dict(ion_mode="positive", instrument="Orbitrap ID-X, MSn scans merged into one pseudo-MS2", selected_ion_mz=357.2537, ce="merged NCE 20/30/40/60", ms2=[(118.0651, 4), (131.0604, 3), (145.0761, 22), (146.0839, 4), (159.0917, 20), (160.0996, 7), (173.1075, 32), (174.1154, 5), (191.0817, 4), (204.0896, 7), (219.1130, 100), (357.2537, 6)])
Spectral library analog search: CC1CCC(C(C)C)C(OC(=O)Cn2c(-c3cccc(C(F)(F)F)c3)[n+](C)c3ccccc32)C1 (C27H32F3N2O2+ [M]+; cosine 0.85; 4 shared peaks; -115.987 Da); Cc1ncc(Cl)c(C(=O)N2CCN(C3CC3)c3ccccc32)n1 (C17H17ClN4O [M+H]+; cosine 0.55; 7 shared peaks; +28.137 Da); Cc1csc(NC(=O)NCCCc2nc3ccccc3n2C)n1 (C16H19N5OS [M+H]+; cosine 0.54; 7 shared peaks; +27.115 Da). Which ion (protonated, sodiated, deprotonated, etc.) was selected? [M]+. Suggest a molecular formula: C22H33N2O2+. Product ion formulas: 219.1130 C12H15N2O2+, 173.1075 C11H13N2+, 160.0996 C10H12N2+, 159.0917 C10H11N2+, 145.0761 C9H9N2+. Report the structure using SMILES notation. CCc1n(CC(=O)OC2CC(C)CCC2C(C)C)c2ccccc2[n+]1C.
